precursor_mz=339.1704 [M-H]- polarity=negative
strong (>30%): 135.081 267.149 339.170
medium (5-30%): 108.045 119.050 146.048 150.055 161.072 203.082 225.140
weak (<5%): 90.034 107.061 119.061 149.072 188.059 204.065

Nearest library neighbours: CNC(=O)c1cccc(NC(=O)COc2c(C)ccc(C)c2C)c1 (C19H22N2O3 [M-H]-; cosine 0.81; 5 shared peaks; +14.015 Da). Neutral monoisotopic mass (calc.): 340.1787. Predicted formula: C20H24N2O3. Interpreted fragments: 267.149 C17H19N2O-, 203.082 C11H11N2O2-, 135.081 C9H11O-. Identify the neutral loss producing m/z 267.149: C3H4O2. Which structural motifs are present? amide, benzene ring. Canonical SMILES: CC(=O)Nc1cccc(NC(=O)C(C)Oc2ccc(C(C)C)cc2)c1. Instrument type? Orbitrap ID-X. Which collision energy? NCE 20/30/60 merged.
